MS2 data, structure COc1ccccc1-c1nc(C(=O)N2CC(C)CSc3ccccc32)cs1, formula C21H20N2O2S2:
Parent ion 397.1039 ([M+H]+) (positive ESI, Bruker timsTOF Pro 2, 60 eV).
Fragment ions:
MID-SIZE PEAKS (5 to 30%)	77.0396 [C6H5+] / 103.0547 / 104.0500 [C7H6N+] / 105.0341 [C7H5O+] / 116.0501 [C8H6N+] / 118.0419 [C8H6O+] / 118.0655 / 132.0451 [C8H6NO+] / 144.0452 / 162.0379 [C9H8NS+] / 163.0220 [C9H7OS+]
BIG PEAKS (over 30%)	91.0547 [C7H7+] / 119.0497 / 133.0527 [C8H7NO+] / 137.0061 / 146.0605 / 175.0093 [C9H5NOS+] / 190.0326 [C10H8NOS+] / 203.0041 [C10H5NO2S+] / 218.0277 [C11H8NO2S+]
